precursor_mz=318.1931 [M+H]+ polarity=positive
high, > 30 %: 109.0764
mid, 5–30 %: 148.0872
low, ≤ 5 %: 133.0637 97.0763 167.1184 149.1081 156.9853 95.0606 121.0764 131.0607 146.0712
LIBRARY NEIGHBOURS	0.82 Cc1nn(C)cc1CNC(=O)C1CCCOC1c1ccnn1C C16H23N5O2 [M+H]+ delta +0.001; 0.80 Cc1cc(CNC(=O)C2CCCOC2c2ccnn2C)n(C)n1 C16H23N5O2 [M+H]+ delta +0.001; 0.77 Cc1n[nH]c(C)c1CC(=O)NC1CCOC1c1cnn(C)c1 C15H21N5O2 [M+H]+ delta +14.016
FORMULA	C16H23N5O2
RDBE	8
GROUPS	amide, pyrazole
SMILES	Cc1c(CNC(=O)C2CCCOC2c2ccnn2C)cnn1C
NAME	(2R,3R)-N-[(1,5-dimethyl-1H-pyrazol-4-yl)methyl]-2-(1-methyl-1H-pyrazol-5-yl)oxane-3-carboxamide
INSTRUMENT	Bruker timsTOF Pro 2
COLLISION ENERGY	40 eV
CCS	167.4
